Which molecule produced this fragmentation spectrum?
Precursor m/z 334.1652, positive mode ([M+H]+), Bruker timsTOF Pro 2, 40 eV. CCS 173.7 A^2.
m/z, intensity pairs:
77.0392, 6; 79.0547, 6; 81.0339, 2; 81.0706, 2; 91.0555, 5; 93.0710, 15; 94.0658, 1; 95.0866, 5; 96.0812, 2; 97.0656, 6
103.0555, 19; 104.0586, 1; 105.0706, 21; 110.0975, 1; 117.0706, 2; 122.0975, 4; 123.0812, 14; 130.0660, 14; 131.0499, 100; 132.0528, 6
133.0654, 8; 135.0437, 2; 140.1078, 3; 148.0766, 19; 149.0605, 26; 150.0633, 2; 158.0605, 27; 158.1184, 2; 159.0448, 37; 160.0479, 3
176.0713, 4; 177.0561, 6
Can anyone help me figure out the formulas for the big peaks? 159.0448 C10H7O2+; 158.0605 C10H8NO+; 149.0605 C9H9O2+; 148.0766 C9H10NO+; 131.0499 C9H7O+; 105.0706 C8H9+; 103.0555 C8H7+; 93.0710 C7H9+. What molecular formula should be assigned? C18H23NO5. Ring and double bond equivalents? 8. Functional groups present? carboxylic acid, amide, alcohol, benzene ring. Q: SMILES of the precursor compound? c1(CCC(=O)NC2CC(O)C23CCOCC3)ccccc1C(=O)O.
